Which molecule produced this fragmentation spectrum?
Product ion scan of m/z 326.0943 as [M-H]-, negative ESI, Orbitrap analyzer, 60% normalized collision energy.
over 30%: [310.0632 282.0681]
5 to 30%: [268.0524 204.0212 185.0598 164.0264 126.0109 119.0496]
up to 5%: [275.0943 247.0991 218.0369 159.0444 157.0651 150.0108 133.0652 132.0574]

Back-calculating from [M-H]-, 326.0943 + 1.0073 yields a neutral mass of 327.1016 Da.
Taking C19H18ClNO2 from the 31 candidates at 5 ppm (-3.1 ppm error, RDBE 11).
Given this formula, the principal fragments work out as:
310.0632 C18H13ClNO2-, loss of CH4
282.0681 C17H13ClNO-, loss of C2H4O
268.0524 C16H11ClNO-, loss of C3H6O
204.0212 C11H7ClNO-, loss of C8H10O
119.0496 C8H7O-, loss of C11H10ClNO
For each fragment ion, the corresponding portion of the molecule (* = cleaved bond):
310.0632 *Oc1ccc(C2CC(=O)C=C(Nc3ccc(Cl)cc3)C2)cc1
204.0212 *CC(=O)C=C(C*)Nc1ccc(Cl)cc1
119.0496 *C(*)c1ccc(OC)cc1
What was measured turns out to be COc1ccc(C2CC(=O)C=C(Nc3ccc(Cl)cc3)C2)cc1, i.e. C19H18ClNO2.
